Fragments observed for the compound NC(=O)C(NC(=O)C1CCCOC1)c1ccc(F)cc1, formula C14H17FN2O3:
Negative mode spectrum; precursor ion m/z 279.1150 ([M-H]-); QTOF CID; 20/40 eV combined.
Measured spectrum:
- big peaks [over 30%]: 206.099 236.109
- mid-size peaks [5 to 30%]: 95.031 279.120
- small peaks [up to 5%]: 150.037
